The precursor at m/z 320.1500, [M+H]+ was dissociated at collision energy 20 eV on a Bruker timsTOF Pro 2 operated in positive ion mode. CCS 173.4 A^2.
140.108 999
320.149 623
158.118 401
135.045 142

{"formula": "C17H21NO5", "fragments": "158.118 C8H16NO2+, 140.108 C8H14NO+, 135.045 C8H7O2+", "rdbe": "8", "smiles": "O=C(O)CCC1CCCCN1C(=O)Cc1ccc2c(c1)OCO2"}
